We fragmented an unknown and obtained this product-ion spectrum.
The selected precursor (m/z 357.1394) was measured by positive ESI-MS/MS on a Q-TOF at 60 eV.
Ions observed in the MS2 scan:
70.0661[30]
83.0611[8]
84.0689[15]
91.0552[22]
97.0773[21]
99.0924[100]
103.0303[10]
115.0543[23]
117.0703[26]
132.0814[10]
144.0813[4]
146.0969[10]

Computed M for [M+H]+: 357.1394 - 1.0073 = 356.1321
Within 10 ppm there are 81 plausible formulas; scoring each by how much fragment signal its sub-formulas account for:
C11H20N10S2 +2.1 ppm, 100%
C26H16N2 +2.2 ppm, 100%
C18H20N4O2S +4.0 ppm, 100%
Fragment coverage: C18H20N4O2S equals C26H16N2. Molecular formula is C18H20N4O2S (+4.0 ppm, RDBE 11).
With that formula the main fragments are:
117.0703 C9H9+, loss of C9H12N4O2S
115.0543 C9H7+, loss of C9H14N4O2S
99.0924 C5H11N2+, loss of C13H10N2O2S
97.0773 C5H9N2+, loss of C13H12N2O2S
91.0552 C7H7+, loss of C11H14N4O2S; benzyl/tropylium
84.0689 C4H8N2+, loss of C14H13N2O2S
70.0661 C4H8N+, loss of C14H13N3O2S
Structural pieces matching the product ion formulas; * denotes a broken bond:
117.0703 *CC(*)Cc1ccccc1
115.0543 *CC(*)Cc1ccccc1
99.0924 *C1CN(*)CCN1C
97.0773 *C1CN(*)CCN1C
The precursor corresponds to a C18H20N4O2S species with structure CN1CCN(S(=O)(=O)c2cncc(C#N)c2)CC1Cc1ccccc1.
